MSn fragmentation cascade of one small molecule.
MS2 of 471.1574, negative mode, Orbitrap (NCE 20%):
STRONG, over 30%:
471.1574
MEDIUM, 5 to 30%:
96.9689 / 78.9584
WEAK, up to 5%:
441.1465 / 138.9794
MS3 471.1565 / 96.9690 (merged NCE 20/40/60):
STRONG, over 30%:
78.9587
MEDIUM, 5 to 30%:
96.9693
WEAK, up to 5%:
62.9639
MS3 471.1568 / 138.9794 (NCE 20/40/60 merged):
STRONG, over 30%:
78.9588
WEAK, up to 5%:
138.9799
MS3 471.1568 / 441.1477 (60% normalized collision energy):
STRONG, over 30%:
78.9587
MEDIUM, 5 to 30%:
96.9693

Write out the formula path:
C22H29FO8P-, minus C22H27FO4 gives H2O4P-
C22H29FO8P-, minus C20H25FO3 gives C2H4O5P-
C22H29FO8P-, minus CH2O gives C21H27FO7P-
{"adduct": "[M-H]-", "formula": "C22H30FO8P", "class": "Steroids and steroid derivatives / Pregnane steroids", "smiles": "CC1CC2C3CCC4=CC(=O)C=CC4(C)C3(F)C(O)CC2(C)C1(O)C(=O)COP(=O)(O)O"}
